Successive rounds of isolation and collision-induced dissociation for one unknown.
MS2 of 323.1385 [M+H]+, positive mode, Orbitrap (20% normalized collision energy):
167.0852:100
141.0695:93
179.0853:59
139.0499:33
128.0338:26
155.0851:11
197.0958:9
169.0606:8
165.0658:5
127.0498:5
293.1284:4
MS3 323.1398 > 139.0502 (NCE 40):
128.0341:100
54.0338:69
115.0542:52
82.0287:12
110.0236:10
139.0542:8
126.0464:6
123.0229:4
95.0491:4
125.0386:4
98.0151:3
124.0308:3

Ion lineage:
C19H19N2O3+ -(C13H12O)-> C6H7N2O2+
- Candidate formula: C19H18N2O3
- Propose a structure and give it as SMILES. Cc1nc(C(=O)N2CC(OCc3cccc4ccccc34)C2)co1
